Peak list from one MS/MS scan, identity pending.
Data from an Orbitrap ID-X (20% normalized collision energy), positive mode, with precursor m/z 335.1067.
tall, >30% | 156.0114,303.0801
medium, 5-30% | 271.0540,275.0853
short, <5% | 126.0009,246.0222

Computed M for [M+H]+: 335.1067 - 1.0073 = 334.0994
formula_candidates=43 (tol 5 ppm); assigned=C16H18N2O4S; error=+2.1 ppm; rdbe=9
Explained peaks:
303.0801 C15H15N2O3S+, loss of methanol (CH4O)
275.0853 C14H15N2O2S+, loss of C2H4O2
271.0540 C14H11N2O2S+, loss of C2H8O2
246.0222 C12H8NO3S+, loss of C4H11NO
156.0114 C6H6NO2S+, loss of C10H13NO2
Observed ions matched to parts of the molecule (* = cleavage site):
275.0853 *Cc1ncsc1C(=O)N1CC(C)Oc2ccc(*)cc21
271.0540 *Cc1ncsc1C(=O)N1CC(C)Oc2ccc(*)cc21
156.0114 *C(=O)c1scnc1COC
Taken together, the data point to 6-methoxy-4-[4-(methoxymethyl)-1,3-thiazole-5-carbonyl]-2-methyl-3,4-dihydro-2H-1,4-benzoxazine (C16H18N2O4S; COCc1ncsc1C(=O)N1CC(C)Oc2ccc(OC)cc21).
